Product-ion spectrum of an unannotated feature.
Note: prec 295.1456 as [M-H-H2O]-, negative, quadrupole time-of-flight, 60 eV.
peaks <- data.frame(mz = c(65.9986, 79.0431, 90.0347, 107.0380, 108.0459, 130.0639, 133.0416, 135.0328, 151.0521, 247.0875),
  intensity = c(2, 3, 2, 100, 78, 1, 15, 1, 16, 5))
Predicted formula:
C18H22N2O3
SMILES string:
Cc1cc(C(=O)N2CCC(Oc3ccc(C)c(C)c3)CC2)on1
